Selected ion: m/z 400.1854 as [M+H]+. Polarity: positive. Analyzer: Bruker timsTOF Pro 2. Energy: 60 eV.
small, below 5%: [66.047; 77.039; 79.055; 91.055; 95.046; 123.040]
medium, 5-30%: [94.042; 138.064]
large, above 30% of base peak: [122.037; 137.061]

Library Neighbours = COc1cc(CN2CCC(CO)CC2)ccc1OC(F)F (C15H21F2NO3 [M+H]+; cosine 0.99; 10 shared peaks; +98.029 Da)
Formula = C19H24F3N3O3
Precursor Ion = C19H25F3N3O3+
Groups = phenol; methoxy; tertiary amine; benzene ring; morpholine; pyrazole; trifluoromethyl
Smiles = COc1ccc(CN2CCOCC2c2c(C)nn(CC(F)(F)F)c2C)cc1O
Name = 5-({3-[3,5-dimethyl-1-(2,2,2-trifluoroethyl)-1H-pyrazol-4-yl]morpholin-4-yl}methyl)-2-methoxyphenol
